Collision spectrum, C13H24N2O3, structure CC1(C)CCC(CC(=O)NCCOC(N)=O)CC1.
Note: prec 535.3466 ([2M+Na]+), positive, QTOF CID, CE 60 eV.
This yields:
30-100%: m/z 196.1704 [C12H22NO+] 279.1684 [C13H24N2NaO3+]
0-5%: m/z 84.0065 [CH3NNaO2+] 218.1522 [C12H21NNaO+]
CCS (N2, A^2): 232.1
